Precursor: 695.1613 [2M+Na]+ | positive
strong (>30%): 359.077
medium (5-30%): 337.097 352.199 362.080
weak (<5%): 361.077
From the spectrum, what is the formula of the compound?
C16H17ClN2O4
Precursor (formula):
C32H34Cl2N4NaO8+
Which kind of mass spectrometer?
Bruker timsTOF Pro 2
Which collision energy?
40 eV
CCS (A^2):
256.2
